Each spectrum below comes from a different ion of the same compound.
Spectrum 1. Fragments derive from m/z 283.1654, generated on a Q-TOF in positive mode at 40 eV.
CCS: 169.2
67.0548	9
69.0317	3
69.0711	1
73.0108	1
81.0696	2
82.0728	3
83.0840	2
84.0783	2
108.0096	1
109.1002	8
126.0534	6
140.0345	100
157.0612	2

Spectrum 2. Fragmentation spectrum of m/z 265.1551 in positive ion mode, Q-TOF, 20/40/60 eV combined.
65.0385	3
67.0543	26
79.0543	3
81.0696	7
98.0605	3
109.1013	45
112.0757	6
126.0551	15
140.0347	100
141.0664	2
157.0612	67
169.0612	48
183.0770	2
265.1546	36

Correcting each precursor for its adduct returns 282.1581 from 283.1654 as [M+H]+; 282.1584 from 265.1551 as [M+H-H2O]+.
{"formula": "C14H22N2O4", "fragments": "from the [M+H]+ precursor, 140.0345 C6H6NO3+; 126.0534 C6H8NO2+; 109.1002 C8H13+; 69.0317 C4H5O+; 67.0548 C5H7+", "smiles": "COCc1cc(C(=O)NCC(O)C2CCCCC2)no1", "name": "N-(2-cyclohexyl-2-hydroxyethyl)-5-(methoxymethyl)-1,2-oxazole-3-carboxamide"}
